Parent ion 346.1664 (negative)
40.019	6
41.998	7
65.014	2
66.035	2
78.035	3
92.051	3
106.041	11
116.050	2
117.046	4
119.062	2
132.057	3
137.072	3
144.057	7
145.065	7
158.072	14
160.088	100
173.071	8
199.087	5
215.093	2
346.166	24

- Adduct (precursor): [M-H]-
- Formula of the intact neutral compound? C20H21N5O
- Major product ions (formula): 173.071 C10H9N2O-; 160.088 C9H10N3-; 158.072 C9H8N3-
- Any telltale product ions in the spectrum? 41.998 = cyanate
- Ring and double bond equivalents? 13
- SMILES: Cc1cc2ncc(CCCNC(=O)Cn3ccc4ccccc43)cn2n1
- Instrument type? Orbitrap ID-X, MSn scans merged into one pseudo-MS2
- Collision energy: merged NCE 20/30/40/60
